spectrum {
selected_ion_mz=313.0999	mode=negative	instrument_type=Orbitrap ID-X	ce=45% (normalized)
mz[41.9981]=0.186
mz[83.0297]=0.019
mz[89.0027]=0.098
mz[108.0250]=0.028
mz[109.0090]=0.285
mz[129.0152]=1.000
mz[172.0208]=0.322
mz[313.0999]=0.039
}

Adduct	[M-H]-
Formula	C14H16F2N2O4
Fragments	109.0090 C6H2FO-, 89.0027 C6HO-, 41.9981 CNO-
Diagnostic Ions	41.9981 = cyanate
Smiles	O=C(NCCC(=O)N1CCOCC1)c1c(F)ccc(O)c1F
